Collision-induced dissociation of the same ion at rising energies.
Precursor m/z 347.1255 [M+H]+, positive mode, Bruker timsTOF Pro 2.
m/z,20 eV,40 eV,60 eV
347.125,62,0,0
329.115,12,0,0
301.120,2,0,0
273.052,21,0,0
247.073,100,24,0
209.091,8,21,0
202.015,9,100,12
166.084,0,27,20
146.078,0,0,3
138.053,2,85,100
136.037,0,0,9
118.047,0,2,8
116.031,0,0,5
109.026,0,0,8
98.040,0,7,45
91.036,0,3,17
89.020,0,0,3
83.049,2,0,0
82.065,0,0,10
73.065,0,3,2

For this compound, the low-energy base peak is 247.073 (C7H14F3N2O2S+) and the high-energy base peak is 138.053 (C5H7F3N+).
1. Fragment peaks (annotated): 329.115 C12H20F3N2O3S+; 273.052 C8H12F3N2O3S+; 247.073 C7H14F3N2O2S+; 202.015 C5H7F3NO2S+; 166.084 C7H11F3N+; 138.053 C5H7F3N+; 91.036 C4H5F2+; 82.065 C5H8N+
2. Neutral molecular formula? C12H21F3N2O4S
3. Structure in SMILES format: CC(C)C(O)C(=O)N1CC(C(F)(F)F)C(S(=O)(=O)N(C)C)C1
